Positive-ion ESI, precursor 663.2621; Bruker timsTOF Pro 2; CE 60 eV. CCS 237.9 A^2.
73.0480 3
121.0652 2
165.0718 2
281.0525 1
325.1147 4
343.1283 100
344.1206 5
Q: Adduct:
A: [2M+Na]+
Q: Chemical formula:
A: C16H20N2O5
Q: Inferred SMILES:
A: COCC1(C(N)=O)CCCN1C(=O)Cc1ccc2c(c1)OCO2
